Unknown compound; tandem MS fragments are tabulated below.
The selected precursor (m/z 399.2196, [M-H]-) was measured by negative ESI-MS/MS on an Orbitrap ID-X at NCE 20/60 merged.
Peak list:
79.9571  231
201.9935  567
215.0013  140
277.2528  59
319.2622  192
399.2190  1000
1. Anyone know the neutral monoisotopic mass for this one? 400.2283
2. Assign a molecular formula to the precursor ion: C21H35O5S-
3. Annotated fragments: 319.2622 C21H35O2-; 201.9935 C7H6O5S-; 79.9571 O3S-
4. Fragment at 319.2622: C21H35O2-
5. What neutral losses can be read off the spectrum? O3S (sulfur trioxide) to 319.2622
6. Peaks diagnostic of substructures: 79.9571 = SO3 radical anion
7. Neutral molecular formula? C21H36O5S
8. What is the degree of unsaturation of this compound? 4
9. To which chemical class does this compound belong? Organic sulfuric acids and derivatives / Arylsulfates
10. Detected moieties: phenol, sulfate ester, benzene ring, long alkyl chain
11. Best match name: Panosialin wA
12. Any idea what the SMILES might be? CC(C)CCCCCCCCCCCCc1cc(O)cc(OS(=O)(=O)O)c1
